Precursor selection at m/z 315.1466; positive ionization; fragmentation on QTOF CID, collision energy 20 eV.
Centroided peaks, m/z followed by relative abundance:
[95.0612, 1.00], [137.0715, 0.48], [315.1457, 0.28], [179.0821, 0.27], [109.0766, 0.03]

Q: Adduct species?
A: [M+H]+
Q: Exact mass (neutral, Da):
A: 314.1379
Q: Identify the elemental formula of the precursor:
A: C16H19N4O3+
Q: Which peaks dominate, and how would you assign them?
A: 179.0821 C9H11N2O2+, 95.0612 C5H7N2+
Q: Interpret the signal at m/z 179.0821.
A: C9H11N2O2+
Q: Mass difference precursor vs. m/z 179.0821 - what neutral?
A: C7H8N2O
Q: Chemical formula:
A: C16H18N4O3
Q: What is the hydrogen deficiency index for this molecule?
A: 10
Q: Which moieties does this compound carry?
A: methoxy; benzene ring; pyrazole
Q: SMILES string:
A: COc1ccc(-c2noc(CCc3cnn(C)c3)n2)c(OC)c1
